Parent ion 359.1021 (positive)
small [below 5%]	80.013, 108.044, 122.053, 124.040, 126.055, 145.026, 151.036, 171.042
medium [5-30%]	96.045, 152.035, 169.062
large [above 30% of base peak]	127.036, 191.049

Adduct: [M+H]+
Formula: C16H14F4N2O3
Precursor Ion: C16H15F4N2O3+
Smiles: O=C(NC(CC(F)(F)F)c1ccc(F)cc1)c1noc2c1COCC2
Instrument: Bruker timsTOF Pro 2
Collision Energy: stepped 20/40/60 eV
Ccs: 175.7
